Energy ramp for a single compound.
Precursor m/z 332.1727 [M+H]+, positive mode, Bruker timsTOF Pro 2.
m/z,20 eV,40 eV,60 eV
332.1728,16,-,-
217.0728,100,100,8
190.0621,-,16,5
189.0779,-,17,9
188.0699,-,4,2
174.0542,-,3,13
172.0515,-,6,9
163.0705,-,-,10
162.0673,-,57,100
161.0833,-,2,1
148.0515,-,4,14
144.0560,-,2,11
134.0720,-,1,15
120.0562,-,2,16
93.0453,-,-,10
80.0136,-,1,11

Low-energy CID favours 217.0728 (C10H9N4O2+), whereas high-energy CID favours 162.0673 (C8H8N3O+).
Fragment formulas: 217.0728 C10H9N4O2+, 189.0779 C9H9N4O+, 162.0673 C8H8N3O+, 148.0515 C7H6N3O+, 144.0560 C8H6N3+, 134.0720 C7H8N3+, 120.0562 C6H6N3+, 80.0136 C4H2NO+
Composition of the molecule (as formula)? C16H21N5O3
Structure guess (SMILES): CCc1c(C(=O)N2CC(C)OC(C)C2)cnn1-c1ccc(=O)[nH]n1
